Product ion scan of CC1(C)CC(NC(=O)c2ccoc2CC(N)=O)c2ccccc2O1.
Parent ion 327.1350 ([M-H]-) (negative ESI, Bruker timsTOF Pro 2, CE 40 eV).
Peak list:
++, 5 to 30%: [93.035 [C6H5O-],118.030 [C7H4NO-],124.040 [C6H6NO2-],157.066 [C11H9O-],185.064,200.071 [C12H10NO2-]]
+++, over 30%: [120.046 [C7H6NO-],228.067 [C13H10NO3-]]
